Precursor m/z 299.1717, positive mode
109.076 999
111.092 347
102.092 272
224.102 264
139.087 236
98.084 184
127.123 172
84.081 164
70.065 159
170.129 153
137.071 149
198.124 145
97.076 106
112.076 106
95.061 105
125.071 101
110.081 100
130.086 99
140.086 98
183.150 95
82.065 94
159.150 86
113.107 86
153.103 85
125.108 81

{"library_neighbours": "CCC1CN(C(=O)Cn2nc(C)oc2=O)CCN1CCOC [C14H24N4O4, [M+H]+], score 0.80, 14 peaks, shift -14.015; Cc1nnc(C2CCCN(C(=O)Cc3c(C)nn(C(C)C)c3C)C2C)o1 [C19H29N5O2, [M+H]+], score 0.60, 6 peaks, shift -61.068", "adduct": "[M+H]+", "formula": "C13H22N4O4", "smiles": "COCCN1CCN(C(=O)Cn2nc(C)oc2=O)CC1C", "instrument": "Bruker timsTOF Pro 2", "collision_energy": "40 eV", "ccs": "164.0"}
